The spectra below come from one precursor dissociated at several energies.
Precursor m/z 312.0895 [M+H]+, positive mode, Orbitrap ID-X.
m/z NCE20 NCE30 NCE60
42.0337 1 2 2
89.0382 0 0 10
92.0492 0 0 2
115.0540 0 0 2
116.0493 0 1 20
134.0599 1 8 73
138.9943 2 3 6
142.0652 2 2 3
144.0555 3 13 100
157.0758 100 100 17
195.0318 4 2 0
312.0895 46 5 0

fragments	157.0758 C10H9N2+; 116.0493 C8H6N+
formula	C17H14ClN3O
smiles	CC(=NNC(=O)c1ccc(Cl)cc1)c1ccc2[nH]ccc2c1
